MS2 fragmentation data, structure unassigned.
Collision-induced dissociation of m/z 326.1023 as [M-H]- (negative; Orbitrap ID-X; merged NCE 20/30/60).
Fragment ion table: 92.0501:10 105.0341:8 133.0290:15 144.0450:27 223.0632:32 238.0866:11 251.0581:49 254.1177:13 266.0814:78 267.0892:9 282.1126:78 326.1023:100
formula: C18H17NO5
smiles: COc1ccc(C=CC(=O)Nc2ccccc2C(=O)O)cc1OC
name: tranilast
